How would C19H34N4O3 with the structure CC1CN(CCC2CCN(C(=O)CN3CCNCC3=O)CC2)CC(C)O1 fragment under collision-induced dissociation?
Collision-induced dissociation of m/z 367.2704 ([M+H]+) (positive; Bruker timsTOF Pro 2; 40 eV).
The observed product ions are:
faint at m/z 126.128.
moderate at m/z 227.212.
intense at m/z 85.077 141.066 112.112 113.071.
